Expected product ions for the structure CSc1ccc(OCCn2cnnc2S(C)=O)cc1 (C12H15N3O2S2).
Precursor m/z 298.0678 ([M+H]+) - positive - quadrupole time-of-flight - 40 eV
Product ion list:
intermediate (5–30 %): [114.0122 [C3H4N3S+] 167.0529 [C9H11OS+] 125.0058 [C6H5OS+]]
dominant (> 30 %): [144.0231 [C4H6N3OS+] 140.0294 139.0216 [C7H7OS+] 120.0572 115.0200 91.0541 [C7H7+] 152.0294 123.0267 [C7H7S+] 166.0452]
Collision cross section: 155.3
